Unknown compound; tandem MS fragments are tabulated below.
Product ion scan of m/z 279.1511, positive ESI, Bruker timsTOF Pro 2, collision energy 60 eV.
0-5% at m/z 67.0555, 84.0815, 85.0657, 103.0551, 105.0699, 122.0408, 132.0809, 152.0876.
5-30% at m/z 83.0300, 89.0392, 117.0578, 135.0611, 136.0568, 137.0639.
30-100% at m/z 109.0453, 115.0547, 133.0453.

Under [M+H]+, neutral M equals 279.1511 - 1.0073 = 278.1438 Da.
Q: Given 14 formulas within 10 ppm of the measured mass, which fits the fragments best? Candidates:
C8H19FN8S +0.3 ppm, 69%
C15H19FN2O2 +2.8 ppm, 93%
C8H16F2N8O +8.3 ppm, 89%
Most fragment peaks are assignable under C15H19FN2O2, so it is kept (+2.8 ppm, RDBE 7).
Reading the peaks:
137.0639 C8H8FN+, loss of C7H12NO2
136.0568 C8H7FN+, loss of C7H13NO2
135.0611 C9H8F+, loss of C6H12N2O2
133.0453 C9H6F+, loss of C6H14N2O2
117.0578 C8H7N+, loss of C7H13FNO2
115.0547 C9H7+, loss of C6H13FN2O2
109.0453 C7H6F+, loss of C8H14N2O2; fluorobenzyl
Fragment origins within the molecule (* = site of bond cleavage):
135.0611 *C1CC1c1ccccc1F
133.0453 *C1CC1c1ccccc1F
115.0547 *c1ccccc1C1CC1*
109.0453 *C(*)c1ccccc1F
Verdict: O=C(NC1CCCOC1)NC1CC1c1ccccc1F (formula C15H19FN2O2).
